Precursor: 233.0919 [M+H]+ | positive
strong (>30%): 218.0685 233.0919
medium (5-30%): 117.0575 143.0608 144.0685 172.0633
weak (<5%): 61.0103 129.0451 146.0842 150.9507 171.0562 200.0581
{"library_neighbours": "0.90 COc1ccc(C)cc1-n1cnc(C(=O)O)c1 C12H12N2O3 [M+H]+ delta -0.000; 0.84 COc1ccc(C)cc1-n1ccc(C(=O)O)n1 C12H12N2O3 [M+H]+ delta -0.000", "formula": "C12H12N2O3", "class": "Organic acids and derivatives > Carboxylic acids and derivatives", "smiles": "O=C(O)c1ccc2c(c1)NC(=O)C1CCCN21", "instrument": "Orbitrap ID-X", "collision_energy": "merged NCE 20/45/60"}
